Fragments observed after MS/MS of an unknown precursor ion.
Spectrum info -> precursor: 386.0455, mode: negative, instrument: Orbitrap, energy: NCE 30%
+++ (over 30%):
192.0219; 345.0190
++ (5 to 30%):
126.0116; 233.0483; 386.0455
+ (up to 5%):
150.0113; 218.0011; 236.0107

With [M-H]- as the ion type, we get M = 386.0455 + 1.0073 = 387.0528.
93 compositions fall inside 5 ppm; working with C19H15Cl2N3O2 (-3.5 ppm; RDBE 13).
Product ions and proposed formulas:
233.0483 C12H10ClN2O-, loss of C7H4ClNO
126.0116 C6H5ClN-, loss of C13H9ClN2O2
The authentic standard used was CCMI, C19H15Cl2N3O2, SMILES Cc1cc(C(=CNc2ccc(Cl)cc2)C(=O)Nc2ccc(Cl)cc2)on1.
